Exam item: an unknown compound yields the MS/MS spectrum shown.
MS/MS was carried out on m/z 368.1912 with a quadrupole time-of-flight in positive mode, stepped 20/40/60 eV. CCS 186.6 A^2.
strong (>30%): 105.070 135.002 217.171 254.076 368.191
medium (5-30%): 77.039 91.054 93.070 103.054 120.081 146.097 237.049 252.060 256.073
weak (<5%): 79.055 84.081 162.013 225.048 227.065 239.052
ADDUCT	[M+H]+
FORMULA	C20H25N5S
SMILES	CCN1CCN(Cc2ccccc2CNc2ncnc3sccc23)CC1
